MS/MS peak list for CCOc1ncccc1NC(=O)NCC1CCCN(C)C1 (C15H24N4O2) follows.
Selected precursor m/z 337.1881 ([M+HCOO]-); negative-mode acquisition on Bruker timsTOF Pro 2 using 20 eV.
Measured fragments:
291.183 | 93 = C15H23N4O2- / 137.072 | 100 = C7H9N2O- / 109.041 | 10 = C5H5N2O- / 108.031 | 7
Ion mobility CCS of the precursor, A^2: 254.7
